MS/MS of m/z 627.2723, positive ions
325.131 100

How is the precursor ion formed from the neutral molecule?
[2M+Na]+
Determine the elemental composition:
C12H22N4O3S
MS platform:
Bruker timsTOF Pro 2
CE:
40 eV
CCS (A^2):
293.2
